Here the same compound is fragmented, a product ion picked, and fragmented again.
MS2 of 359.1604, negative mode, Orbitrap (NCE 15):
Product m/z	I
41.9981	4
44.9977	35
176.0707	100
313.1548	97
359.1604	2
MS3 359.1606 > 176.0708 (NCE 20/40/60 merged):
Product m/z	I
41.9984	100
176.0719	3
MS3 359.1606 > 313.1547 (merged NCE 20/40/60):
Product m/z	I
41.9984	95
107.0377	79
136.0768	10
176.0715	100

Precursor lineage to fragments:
C19H23N2O5- -(C9H13NO3)-> C10H10NO2-
C19H23N2O5- -(CH2O2)-> C18H21N2O3-
adduct	[M+HCOO]-
formula	C18H22N2O3
smiles	CCOc1ccc(NC(=O)NCC(C)(O)c2ccccc2)cc1
